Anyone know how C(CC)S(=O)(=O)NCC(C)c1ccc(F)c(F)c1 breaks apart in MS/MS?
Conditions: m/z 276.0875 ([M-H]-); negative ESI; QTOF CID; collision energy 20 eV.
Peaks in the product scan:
122.0282 [9]; 141.0520 [100]; 234.0403 [7]; 276.0879 [95]
